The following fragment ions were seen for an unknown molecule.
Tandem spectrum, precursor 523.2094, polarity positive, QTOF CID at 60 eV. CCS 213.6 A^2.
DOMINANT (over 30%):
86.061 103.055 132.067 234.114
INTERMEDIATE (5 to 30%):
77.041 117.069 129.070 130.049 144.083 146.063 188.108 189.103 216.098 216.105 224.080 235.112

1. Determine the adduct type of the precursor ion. [2M+H]+
2. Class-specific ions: 77.041 = phenyl
3. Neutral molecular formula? C14H15NO4
4. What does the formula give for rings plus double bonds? 8
5. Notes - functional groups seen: carboxylic acid; amide; benzene ring; morpholine
6. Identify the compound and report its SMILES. O=C(O)C1COCCN1C(=O)C1Cc2ccccc21
